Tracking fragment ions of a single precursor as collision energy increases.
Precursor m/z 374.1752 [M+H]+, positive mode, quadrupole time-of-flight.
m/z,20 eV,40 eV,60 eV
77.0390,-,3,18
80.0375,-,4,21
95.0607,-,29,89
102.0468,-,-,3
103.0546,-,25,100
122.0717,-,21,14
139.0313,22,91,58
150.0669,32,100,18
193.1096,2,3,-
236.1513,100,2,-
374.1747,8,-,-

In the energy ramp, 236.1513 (C11H18N5O+) starts as the base peak and 103.0546 (C8H7+) ends as it.
List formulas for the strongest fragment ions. 236.1513 C11H18N5O+; 150.0669 C7H8N3O+; 139.0313 C8H8Cl+; 122.0717 C6H8N3+; 103.0546 C8H7+; 95.0607 C5H7N2+; 80.0375 C4H4N2+; 77.0390 C6H5+. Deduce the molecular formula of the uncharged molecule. C19H24ClN5O. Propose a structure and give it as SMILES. CC(c1ccc(Cl)cc1)N1CCN(C(=O)c2cnc(N(C)C)cn2)CC1.
